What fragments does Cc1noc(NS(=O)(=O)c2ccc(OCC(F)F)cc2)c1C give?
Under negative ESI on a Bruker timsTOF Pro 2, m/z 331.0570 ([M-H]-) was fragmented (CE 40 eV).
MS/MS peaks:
92.027 22 C6H4O-; 107.038 40; 108.022 100; 117.035 7 C8H5O-; 118.030 9; 155.989 10 C6H4O3S-; 157.047 34 C8H7F2O-; 171.000 56; 197.988 6; 221.010 17 C8H7F2O3S-; 236.020 41 C8H8F2NO3S-; 304.046 18
CCS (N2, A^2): 176.2
